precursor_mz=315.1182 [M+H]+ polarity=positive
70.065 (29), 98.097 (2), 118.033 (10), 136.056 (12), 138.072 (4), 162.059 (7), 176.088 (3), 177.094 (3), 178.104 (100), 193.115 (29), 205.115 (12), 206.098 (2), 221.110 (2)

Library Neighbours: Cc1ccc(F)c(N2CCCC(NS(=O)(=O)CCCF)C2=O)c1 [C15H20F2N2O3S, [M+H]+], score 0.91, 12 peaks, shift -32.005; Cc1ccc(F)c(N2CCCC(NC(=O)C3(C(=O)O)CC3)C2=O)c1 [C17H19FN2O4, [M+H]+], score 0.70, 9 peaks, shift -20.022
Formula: C14H19FN2O3S
Smiles: CCS(=O)(=O)NC1CCCN(c2cc(C)ccc2F)C1=O
Instrument: Bruker timsTOF Pro 2
Collision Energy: 40 eV
Ccs: 168.6
